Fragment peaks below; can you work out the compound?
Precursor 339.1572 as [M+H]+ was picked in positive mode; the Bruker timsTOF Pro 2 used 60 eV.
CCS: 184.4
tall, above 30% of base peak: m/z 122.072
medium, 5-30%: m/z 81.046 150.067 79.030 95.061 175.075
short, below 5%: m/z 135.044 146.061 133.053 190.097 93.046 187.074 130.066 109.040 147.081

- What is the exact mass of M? 338.1491
- The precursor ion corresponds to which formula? C17H19N6O2+
- Main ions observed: 150.067 C7H8N3O+, 122.072 C6H8N3+, 81.046 C4H5N2+
- Any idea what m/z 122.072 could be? C6H8N3+
- Neutral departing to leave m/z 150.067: C10H11N3O
- Formula: C17H18N6O2
- Double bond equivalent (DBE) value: 12
- Which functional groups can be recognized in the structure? amide, methoxy, aniline nitrogen, benzene ring, pyrazole
- Structure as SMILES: COc1ccccc1-c1cc(NC(=O)CN(C)c2cnccn2)[nH]n1
- Give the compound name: N-[3-(2-methoxyphenyl)-1H-pyrazol-5-yl]-2-[methyl(pyrazin-2-yl)amino]acetamide
